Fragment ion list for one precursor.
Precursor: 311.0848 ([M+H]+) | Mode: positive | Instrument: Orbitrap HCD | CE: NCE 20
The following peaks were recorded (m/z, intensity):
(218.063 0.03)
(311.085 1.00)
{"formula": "C17H14N2O2S", "groups": "benzene ring; furan; thiazole", "smiles": "Cn1c2c(sc1=NC(=O)c1ccco1)CCc1ccccc1-2"}
